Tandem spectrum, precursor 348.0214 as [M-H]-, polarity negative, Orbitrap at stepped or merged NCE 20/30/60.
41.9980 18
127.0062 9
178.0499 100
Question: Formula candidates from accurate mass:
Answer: C15H12ClN3O3S (-0.3 ppm), C13H6ClF2N7O (-1.0 ppm), C16H7F4N3S (-2.9 ppm), C16H4F5N3O (+3.5 ppm); 59 CHNOPSFCl formulas within 5 ppm
Question: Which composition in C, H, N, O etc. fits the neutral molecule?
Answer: C15H12ClN3O3S
Question: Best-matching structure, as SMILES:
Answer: O=C(NC(=S)Nc1ccc(Cl)cn1)c1ccc2c(c1)OCCO2
